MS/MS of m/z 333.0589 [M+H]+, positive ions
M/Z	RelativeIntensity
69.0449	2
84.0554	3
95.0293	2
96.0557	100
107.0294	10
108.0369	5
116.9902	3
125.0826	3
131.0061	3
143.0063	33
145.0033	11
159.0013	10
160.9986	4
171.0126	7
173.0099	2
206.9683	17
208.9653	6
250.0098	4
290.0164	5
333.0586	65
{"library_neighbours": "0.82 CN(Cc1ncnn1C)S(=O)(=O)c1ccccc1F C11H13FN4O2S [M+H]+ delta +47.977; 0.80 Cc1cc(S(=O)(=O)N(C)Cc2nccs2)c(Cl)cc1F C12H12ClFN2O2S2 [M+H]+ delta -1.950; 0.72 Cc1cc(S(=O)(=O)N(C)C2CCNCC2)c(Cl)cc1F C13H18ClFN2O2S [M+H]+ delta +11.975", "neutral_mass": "332.0510", "formula": "C12H14ClFN4O2S", "fragments": "250.0098 C9H10ClFNO2S+, 206.9683 C7H5ClFO2S+, 143.0063 C7H5ClF+, 108.0369 C7H5F+, 107.0294 C7H4F+, 96.0557 C4H6N3+", "smiles": "Cc1cc(S(=O)(=O)N(C)Cc2ncnn2C)c(Cl)cc1F", "instrument": "Bruker timsTOF Pro 2", "collision_energy": "stepped 20/40/60 eV", "ccs": "168.5"}
